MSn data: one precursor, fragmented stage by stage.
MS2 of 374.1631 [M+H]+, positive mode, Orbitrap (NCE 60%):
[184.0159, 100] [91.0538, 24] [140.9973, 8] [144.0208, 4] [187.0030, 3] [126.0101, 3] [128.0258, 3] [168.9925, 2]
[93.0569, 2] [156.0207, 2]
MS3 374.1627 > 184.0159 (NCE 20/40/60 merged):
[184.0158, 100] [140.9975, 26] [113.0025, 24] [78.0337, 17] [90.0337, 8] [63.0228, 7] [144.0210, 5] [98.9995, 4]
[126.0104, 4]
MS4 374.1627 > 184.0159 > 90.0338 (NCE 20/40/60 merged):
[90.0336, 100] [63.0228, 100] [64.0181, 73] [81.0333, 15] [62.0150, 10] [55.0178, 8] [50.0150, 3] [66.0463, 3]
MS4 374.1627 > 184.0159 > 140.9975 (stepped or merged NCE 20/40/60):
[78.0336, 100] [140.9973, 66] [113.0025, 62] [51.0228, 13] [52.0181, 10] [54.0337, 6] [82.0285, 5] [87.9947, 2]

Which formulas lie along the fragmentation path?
C20H25ClN3O2+ -(C12H18N2)-> C8H7ClNO2+ -(C2H3ClO2)-> C6H4N+
C20H25ClN3O2+ -(C12H18N2)-> C8H7ClNO2+ -(C2H3O)-> C6H4ClNO+
1. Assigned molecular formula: C20H24ClN3O2
2. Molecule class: Piperidines / Benzylpiperidines
3. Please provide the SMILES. COc1cc(N)c(Cl)cc1C(=O)NC1CCN(Cc2ccccc2)CC1
4. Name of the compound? Clebopride
